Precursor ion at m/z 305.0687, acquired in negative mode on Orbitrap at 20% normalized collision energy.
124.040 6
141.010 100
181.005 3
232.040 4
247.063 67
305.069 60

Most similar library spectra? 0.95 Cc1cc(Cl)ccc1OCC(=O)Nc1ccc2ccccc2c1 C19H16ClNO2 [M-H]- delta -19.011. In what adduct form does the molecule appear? [M-H]-. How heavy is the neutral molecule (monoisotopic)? 306.0771. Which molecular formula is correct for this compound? C15H15ClN2O3. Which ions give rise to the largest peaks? 247.063 C13H12ClN2O-. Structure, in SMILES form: COc1ccc(NC(=O)COc2ccc(Cl)cc2C)cn1. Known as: 2-(4-chloro-2-methylphenoxy)-N-(6-methoxy-3-pyridinyl)acetamide.
